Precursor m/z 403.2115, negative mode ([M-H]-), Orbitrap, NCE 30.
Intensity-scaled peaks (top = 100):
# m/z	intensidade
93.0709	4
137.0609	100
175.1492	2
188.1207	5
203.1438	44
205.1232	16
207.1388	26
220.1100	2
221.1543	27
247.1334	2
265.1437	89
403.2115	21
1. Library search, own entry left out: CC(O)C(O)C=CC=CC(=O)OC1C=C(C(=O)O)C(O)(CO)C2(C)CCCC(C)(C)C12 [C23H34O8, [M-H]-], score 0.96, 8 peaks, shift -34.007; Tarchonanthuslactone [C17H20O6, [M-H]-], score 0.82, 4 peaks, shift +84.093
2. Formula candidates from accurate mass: C18H32F4O5 (+0.5 ppm), C21H34F2O3S (-2.2 ppm), C23H32O6 (-2.8 ppm); 38 CHNOPSFCl formulas within 5 ppm
3. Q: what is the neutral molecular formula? C23H32O6
4. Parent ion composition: C23H31O6-
5. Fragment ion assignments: 265.1437 C15H21O4-; 221.1543 C14H21O2-; 207.1388 C13H19O2-; 203.1438 C14H19O-; 137.0609 C8H9O2-
6. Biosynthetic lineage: Terpenoids / Sesquiterpenoids
7. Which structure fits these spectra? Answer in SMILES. CC=CC=CC=CC(=O)OC1C=C(CO)C(O)(C(=O)O)C2(C)CCCC(C)(C)C12
8. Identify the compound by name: Ustusoic acid A
9. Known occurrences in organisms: Aspergillus ustus
